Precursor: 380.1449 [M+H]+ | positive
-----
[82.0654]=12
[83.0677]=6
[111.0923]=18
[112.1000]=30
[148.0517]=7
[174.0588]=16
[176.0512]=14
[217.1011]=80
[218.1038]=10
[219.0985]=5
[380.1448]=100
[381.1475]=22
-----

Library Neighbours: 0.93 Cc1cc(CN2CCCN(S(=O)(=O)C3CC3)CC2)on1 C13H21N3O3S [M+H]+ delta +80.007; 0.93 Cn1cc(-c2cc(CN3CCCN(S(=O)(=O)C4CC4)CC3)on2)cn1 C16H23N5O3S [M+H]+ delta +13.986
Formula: C18H22FN3O3S
Rdbe: 9
Smiles: C1CN(Cc2cc(-c3ccc(F)cc3)no2)CCN(S(=O)(=O)C2CC2)C1
Instrument: Bruker timsTOF Pro 2
Collision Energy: 20/40/60 eV combined
Ccs: 190.4
